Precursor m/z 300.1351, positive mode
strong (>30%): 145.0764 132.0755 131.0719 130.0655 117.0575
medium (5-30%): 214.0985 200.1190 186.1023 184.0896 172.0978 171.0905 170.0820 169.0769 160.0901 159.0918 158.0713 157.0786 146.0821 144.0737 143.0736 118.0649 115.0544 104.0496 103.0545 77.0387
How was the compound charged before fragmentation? [M+H]+. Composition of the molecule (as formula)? C16H17N3O3. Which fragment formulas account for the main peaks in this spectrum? 200.1190 C12H14N3+, 159.0918 C10H11N2+, 130.0655 C9H8N+, 117.0575 C8H7N+, 77.0387 C6H5+. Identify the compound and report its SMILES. Cc1cc(C)n(-c2cccc(N3CC(C(=O)O)CC3=O)c2)n1. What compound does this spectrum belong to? 1-[3-(3,5-dimethyl-1H-pyrazol-1-yl)phenyl]-5-oxopyrrolidine-3-carboxylic acid. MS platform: Bruker timsTOF Pro 2. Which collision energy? 60 eV. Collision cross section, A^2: 173.7.
